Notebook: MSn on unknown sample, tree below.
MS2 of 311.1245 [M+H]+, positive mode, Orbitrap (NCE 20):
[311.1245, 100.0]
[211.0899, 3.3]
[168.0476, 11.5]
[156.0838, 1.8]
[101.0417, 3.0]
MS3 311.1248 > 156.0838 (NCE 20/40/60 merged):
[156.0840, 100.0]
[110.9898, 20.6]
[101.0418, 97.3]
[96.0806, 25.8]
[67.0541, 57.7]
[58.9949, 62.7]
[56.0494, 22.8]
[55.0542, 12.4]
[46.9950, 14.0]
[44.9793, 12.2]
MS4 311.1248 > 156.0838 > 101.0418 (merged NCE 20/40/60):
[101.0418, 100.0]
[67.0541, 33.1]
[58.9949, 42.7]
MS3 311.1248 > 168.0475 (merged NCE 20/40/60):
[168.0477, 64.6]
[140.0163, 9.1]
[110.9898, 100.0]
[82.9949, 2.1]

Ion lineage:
C15H23N2OS2+ -(C7H9NOS)-> C8H14NS+ -(C3H5N)-> C5H9S+
C15H23N2OS2+ -(C7H13NS)-> C8H10NOS+
Question: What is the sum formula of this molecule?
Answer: C15H22N2OS2
Question: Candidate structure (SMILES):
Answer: O=C(c1cccs1)N1CCCN(C2CCSCC2)CC1
